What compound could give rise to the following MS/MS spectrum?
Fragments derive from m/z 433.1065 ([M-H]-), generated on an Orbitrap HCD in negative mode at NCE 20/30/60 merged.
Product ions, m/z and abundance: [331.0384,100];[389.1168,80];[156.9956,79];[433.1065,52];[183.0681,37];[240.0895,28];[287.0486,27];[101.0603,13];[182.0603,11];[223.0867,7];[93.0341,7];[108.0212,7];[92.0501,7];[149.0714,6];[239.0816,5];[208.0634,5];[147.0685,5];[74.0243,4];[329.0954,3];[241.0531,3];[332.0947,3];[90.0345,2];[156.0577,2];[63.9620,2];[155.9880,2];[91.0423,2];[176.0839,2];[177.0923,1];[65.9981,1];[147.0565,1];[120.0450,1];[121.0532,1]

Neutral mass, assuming [M-H]-: 433.1065 + 1.0073 = 434.1138 Da.
Only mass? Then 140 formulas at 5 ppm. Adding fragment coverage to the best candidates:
C16H26F3O6PS -0.5 ppm, 92%
C12H17F2N10O4P -0.5 ppm, 94%
C12H26N4O9S2 -0.8 ppm, 84%
C17H26ClF3O5S -0.9 ppm, 90%
C20H22N2O7S -2.3 ppm, 99%
Checked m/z 63.9620 again - fits O2S- under C20H22N2O7S, nothing fits under C12H17F2N10O4P.
best_formula=C20H22N2O7S ppm_error=-2.3 rdbe=11
Diagnostic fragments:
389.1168 C19H21N2O5S-, loss of carbon dioxide (CO2)
331.0384 C15H11N2O5S-, loss of C5H10O2
287.0486 C14H11N2O3S-, loss of C6H10O4
156.9956 C6H5O3S-, loss of C14H16N2O4
101.0603 C5H9O2-, loss of C15H12N2O5S
Substructures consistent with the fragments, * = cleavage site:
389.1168 *CNC(=O)c1ccccc1NS(=O)(=O)c1ccc(OC(=O)C(C)(C)C)cc1
331.0384 *c1ccc(S(=O)(=O)Nc2ccccc2C(=O)NCC(=O)O)cc1
287.0486 *CNC(=O)c1ccccc1NS(=O)(=O)c1ccc(*)cc1
156.9956 *Oc1ccc(S(*)(=O)=O)cc1
Conclusion: Sivelestat, C20H22N2O7S, CC(C)(C)C(=O)Oc1ccc(S(=O)(=O)Nc2ccccc2C(=O)NCC(=O)O)cc1.
